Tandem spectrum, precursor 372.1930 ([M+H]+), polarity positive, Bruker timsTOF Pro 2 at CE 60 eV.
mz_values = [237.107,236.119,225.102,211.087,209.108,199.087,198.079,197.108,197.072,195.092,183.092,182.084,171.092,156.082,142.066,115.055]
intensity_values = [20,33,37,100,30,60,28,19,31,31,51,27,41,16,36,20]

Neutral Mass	371.1845
Precursor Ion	C20H26N3O4+
Formula	C20H25N3O4
Rdbe	10
Groups	ester, aniline nitrogen, carbamate, benzene ring, pyridine, piperazine
Smiles	CCOC(=O)c1c(N2CCN(C(=O)OCC)CC2)nc2ccccc2c1C
